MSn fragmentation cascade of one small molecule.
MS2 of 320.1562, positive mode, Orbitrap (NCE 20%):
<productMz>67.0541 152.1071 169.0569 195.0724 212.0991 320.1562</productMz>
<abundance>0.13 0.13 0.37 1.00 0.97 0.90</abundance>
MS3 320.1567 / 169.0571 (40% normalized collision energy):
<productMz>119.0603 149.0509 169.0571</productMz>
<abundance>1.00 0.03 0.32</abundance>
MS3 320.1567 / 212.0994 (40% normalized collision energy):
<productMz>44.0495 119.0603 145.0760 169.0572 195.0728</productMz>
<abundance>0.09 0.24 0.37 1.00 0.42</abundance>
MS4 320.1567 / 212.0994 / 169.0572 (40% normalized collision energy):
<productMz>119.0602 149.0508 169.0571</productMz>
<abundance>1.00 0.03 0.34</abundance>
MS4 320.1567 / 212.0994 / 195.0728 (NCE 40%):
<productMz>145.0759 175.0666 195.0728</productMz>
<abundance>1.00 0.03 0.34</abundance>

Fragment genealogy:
C17H20F2N3O+, minus C9H13NO gives C8H7F2N2+
C17H20F2N3O+, minus C7H8O gives C10H12F2N3+, minus C2H5N gives C8H7F2N2+
C17H20F2N3O+, minus C7H8O gives C10H12F2N3+, minus H3N gives C10H9F2N2+
What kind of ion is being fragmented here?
[M+H]+
Elemental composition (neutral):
C17H19F2N3O
Identify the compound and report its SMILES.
CC(NC(=O)CC1C=CCC1)c1nc2ccccc2n1C(F)F
